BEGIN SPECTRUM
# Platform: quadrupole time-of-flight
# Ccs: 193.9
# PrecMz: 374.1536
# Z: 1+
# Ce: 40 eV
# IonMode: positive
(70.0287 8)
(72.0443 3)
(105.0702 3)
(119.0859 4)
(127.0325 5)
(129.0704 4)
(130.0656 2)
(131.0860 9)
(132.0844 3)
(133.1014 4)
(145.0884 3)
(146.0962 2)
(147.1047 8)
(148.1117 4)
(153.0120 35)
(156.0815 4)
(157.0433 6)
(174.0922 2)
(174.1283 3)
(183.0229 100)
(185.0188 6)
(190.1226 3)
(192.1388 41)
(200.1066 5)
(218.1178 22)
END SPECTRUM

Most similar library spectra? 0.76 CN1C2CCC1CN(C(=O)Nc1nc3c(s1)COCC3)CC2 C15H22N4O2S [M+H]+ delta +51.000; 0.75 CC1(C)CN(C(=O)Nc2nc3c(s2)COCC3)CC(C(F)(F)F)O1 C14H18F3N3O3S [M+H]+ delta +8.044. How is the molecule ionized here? [M+H]+. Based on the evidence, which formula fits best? C19H23N3O3S. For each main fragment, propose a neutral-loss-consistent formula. 218.1178 C13H16NO2+, 192.1388 C12H18NO+, 153.0120 C6H5N2OS+. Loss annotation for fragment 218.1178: C6H8N2OS. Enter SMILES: CCc1ccc(C2CN(C(=O)Nc3nc4c(s3)COCC4)CCO2)cc1. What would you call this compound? 2-(4-ethylphenyl)-N-{4H,6H,7H-pyrano[4,3-d][1,3]thiazol-2-yl}morpholine-4-carboxamide.
